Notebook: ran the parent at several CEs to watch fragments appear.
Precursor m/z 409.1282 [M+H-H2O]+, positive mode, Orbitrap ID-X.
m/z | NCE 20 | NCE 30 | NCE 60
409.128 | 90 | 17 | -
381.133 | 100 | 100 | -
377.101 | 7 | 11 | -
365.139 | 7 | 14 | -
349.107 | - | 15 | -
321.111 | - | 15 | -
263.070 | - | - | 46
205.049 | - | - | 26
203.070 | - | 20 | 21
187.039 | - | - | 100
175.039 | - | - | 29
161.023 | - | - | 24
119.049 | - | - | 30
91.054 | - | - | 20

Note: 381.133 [C22H21O6+] is the top peak at low CE, replaced by 187.039 [C11H7O3+] once the energy is high.
Determine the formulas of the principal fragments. 381.133 C22H21O6+; 377.101 C22H17O6+; 365.139 C22H21O5+; 349.107 C21H17O5+; 321.111 C20H17O4+; 263.070 C17H11O3+; 205.049 C11H9O4+; 203.070 C12H11O3+. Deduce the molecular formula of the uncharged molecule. C23H22O8. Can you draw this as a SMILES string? C=C(C)C1Cc2c(ccc3c2OC2C(O)Oc4cc(OC)c(OC)cc4C2(O)C3=O)O1.
